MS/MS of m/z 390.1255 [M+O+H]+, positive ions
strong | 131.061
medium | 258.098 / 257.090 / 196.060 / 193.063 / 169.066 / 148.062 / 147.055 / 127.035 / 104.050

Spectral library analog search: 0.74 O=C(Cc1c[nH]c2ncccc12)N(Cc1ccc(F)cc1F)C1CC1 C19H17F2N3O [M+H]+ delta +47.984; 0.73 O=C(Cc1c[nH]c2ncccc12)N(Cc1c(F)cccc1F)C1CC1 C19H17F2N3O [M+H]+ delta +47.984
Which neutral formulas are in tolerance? C19H17F2N3O3 (-1.3 ppm), C10H25ClN7O2PS (+4.4 ppm), C17H22F2NO4P (-5.7 ppm), C19H20FN3O2S (-7.3 ppm); 105 CHNOPSFCl formulas within 10 ppm
Which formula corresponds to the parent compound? C19H17F2N3O3
Which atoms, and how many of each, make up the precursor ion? C19H18F2N3O4+
Assigned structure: O=C(O)CCN(Cc1cccc(F)c1F)C(=O)Cc1c[nH]c2ncccc12
Name: 3-{N-[(2,3-difluorophenyl)methyl]-2-{1H-pyrrolo[2,3-b]pyridin-3-yl}acetamido}propanoic acid
Instrument: Bruker timsTOF Pro 2
CE: 40 eV
CCS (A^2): 191.0
